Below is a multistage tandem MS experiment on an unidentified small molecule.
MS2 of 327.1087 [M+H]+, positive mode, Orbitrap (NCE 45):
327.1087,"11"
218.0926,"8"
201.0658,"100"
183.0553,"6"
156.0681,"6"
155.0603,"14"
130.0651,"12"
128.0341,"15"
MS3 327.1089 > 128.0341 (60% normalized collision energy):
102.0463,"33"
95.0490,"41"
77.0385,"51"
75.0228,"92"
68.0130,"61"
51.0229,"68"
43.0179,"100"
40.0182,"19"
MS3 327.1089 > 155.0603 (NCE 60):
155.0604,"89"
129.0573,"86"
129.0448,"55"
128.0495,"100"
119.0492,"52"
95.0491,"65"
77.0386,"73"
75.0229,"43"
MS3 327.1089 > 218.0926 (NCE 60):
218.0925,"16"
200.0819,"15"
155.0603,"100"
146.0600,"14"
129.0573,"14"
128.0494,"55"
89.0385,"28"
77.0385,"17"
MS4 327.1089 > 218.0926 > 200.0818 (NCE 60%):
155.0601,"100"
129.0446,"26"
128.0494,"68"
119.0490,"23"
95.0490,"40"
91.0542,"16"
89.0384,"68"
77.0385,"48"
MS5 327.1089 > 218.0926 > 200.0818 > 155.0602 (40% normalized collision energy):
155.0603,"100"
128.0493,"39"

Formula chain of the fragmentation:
C16H15N4O4+ -(C6H8N2O4)-> C10H7N2+
C16H15N4O4+ -(C5H3NO2)-> C11H12N3O2+ -(H2O)-> C11H10N3O+ -(CH3NO)-> C10H7N2+
- Neutral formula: C16H14N4O4
- Proposed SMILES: O=C(O)c1ccn(-c2cccc(CNC(=O)c3ncoc3C)c2)n1
